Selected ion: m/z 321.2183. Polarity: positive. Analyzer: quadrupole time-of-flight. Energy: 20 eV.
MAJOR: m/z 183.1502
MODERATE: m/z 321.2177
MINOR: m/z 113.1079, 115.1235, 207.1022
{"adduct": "[M+H]+", "formula": "C18H28N2O3", "smiles": "CCOc1ccccc1OCCCC(=O)N1CC(C)NC(C)C1"}
